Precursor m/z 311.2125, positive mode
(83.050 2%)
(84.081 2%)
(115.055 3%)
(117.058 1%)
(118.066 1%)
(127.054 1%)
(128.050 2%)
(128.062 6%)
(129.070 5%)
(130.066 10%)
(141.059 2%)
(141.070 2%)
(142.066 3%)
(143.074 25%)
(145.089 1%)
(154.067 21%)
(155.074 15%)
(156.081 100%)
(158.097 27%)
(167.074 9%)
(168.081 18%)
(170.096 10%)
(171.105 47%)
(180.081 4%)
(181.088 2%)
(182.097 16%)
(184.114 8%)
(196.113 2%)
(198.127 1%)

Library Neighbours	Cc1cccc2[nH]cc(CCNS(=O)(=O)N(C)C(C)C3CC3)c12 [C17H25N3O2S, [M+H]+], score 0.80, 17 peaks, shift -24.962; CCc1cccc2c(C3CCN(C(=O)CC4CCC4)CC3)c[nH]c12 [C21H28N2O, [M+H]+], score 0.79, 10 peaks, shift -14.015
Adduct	[M+H]+
Formula	C20H26N2O
Groups	amide; benzene ring; indole; piperidine
Smiles	CCc1cccc2c(C3CCN(C(=O)C4(C)CC4)CC3)c[nH]c12
Instrument	Bruker timsTOF Pro 2
Collision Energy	60 eV
Ccs	184.3
